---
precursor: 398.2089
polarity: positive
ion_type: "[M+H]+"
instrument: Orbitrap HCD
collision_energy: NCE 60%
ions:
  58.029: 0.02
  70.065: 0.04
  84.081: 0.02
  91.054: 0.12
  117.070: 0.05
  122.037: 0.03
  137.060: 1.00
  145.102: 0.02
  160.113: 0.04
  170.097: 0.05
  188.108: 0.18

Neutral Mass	397.2002
Candidate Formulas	C19H34ClF2NOS (-0.4 ppm), C16H33Cl2N5O2 (+1.2 ppm), C22H33ClFNS (+2.5 ppm), C22H27N3O4 (+3.7 ppm), C14H28F5N3O4 (+4.1 ppm); 33 CHNOPSFCl formulas within 5 ppm
Formula	C22H27N3O4
Fragments	188.108 C12H14NO+, 137.060 C8H9O2+, 91.054 C7H7+
Smiles	COc1cc(CNC(=O)N2CCCC2Cc2ccccc2)ccc1OCC(N)=O
